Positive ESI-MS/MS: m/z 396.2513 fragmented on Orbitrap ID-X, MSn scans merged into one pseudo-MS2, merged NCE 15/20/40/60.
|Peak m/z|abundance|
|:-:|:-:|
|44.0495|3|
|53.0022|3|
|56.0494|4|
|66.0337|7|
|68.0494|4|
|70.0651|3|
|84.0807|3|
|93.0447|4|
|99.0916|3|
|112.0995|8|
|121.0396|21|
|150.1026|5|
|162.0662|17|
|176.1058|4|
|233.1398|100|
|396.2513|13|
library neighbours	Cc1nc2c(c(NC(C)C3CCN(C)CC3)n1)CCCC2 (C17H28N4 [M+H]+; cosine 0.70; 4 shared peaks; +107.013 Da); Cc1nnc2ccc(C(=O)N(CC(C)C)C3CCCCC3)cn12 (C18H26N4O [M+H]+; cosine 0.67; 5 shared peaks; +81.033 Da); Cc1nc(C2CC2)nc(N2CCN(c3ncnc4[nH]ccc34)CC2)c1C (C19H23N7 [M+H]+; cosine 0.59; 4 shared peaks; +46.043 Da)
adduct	[M+H]+
formula	C21H29N7O
groups	amide, tertiary amine, pyridine, piperazine, pyrimidine
smiles	CCN1CCN(c2ncc(C(=O)N3CCN(c4ccccn4)CC3)c(C)n2)CC1
